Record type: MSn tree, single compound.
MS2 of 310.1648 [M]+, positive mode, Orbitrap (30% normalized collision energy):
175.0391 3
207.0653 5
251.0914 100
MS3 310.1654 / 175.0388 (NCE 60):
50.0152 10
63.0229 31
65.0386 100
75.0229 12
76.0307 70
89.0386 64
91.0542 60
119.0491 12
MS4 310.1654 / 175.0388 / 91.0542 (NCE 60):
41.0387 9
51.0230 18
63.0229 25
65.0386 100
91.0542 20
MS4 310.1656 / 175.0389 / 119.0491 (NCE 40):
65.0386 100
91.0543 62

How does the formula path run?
C16H24NO5+, minus C6H17NO2 gives C10H7O3+, minus C3O3 gives C7H7+
C16H24NO5+, minus C6H17NO2 gives C10H7O3+, minus C2O2 gives C8H7O+
1. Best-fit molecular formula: C16H24NO5+
2. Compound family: Cinnamic acids and derivatives / Hydroxycinnamic acids and derivatives
3. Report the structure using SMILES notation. COc1cc(C=CC(=O)OCC[N+](C)(C)C)cc(OC)c1O
4. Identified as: sinapine iodide
